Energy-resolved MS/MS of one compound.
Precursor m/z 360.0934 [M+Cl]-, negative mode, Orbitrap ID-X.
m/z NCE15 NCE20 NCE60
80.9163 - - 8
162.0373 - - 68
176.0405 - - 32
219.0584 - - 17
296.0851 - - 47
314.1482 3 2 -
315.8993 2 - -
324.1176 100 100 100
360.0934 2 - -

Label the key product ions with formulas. 324.1176 C18H18N3OS-. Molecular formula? C18H19N3OS. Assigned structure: Cn1c(NCc2ccccc2)nc2sc3c(c2c1=O)CCCC3.
